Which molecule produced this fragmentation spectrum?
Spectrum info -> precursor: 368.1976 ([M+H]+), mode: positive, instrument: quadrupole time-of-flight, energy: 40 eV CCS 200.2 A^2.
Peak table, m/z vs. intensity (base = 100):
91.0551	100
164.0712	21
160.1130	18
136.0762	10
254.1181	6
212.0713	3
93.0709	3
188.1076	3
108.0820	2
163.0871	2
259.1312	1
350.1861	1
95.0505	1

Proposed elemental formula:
C21H25N3O3
Annotated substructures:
amide; lactam; phenol; benzene ring; pyridine
Candidate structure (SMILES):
CC(C)c1cc(C(=O)NC2CCCN(Cc3ccccc3)C2=O)cc(O)n1
